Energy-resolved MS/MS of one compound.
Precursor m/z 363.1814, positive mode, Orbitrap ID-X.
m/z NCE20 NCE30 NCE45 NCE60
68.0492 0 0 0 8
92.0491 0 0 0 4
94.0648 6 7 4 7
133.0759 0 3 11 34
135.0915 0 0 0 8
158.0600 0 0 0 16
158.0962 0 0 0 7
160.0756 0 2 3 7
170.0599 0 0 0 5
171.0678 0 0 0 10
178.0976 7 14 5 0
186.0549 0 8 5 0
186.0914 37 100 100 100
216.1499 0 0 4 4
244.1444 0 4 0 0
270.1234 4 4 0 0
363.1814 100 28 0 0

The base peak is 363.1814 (C21H23N4O2+) when the collision energy is low and 186.0914 (C12H12NO+) when it is high.
adduct: [M+H]+
formula: C21H22N4O2
smiles: Cc1cc(C(=O)N2CCCC(c3nc4ccccc4o3)C2)nc(C2CC2)n1
